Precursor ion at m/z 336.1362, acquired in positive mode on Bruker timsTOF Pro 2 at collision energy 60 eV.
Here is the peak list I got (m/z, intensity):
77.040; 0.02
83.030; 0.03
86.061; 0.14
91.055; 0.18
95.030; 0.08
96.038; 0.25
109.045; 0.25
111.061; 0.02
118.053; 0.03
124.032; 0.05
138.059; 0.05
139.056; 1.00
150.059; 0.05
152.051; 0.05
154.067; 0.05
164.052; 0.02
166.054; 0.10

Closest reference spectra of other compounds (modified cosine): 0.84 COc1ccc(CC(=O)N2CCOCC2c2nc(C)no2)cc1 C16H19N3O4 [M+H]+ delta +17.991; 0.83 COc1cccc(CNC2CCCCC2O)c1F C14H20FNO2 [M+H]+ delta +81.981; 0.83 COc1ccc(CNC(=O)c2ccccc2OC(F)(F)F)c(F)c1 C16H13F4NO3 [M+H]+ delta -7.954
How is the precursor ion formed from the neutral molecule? [M+H]+
Exact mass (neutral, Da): 335.1281
Suggest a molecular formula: C16H18FN3O4
Assign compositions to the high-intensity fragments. 139.056 C8H8FO+, 109.045 C7H6F+, 86.061 C4H8NO+
What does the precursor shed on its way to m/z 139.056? C8H11N3O3
Structural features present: amide, methoxy, benzene ring, morpholine, aryl fluoride
Deduced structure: COc1ccc(Cc2noc(C3CN(C(C)=O)CCO3)n2)c(F)c1
Structure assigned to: 1-(2-{3-[(2-fluoro-4-methoxyphenyl)methyl]-1,2,4-oxadiazol-5-yl}morpholin-4-yl)ethan-1-one
